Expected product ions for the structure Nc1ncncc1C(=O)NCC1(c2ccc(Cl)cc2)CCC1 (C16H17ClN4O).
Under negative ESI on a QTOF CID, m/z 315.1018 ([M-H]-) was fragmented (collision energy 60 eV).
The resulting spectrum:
++ [5-30%]: 67.030	92.026 [C4H2N3-]	149.049
+++ [above 30% of base peak]: 94.041 [C4H4N3-]	147.032
